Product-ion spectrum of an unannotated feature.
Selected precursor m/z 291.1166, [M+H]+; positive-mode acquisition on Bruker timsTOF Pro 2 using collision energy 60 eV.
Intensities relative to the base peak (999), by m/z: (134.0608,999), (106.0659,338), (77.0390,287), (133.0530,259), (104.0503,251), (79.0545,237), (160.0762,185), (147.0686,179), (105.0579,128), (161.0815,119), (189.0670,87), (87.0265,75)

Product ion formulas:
134.0608 C8H8NO+, 133.0530 C8H7NO+, 106.0659 C7H8N+
Which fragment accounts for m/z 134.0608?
C8H8NO+
If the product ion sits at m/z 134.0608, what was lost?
C7H11NOS
Predicted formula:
C15H18N2O2S
Double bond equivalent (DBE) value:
8
Tentative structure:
CC1(C)CN(C(=O)c2cc3nc(C)ccc3o2)CCS1
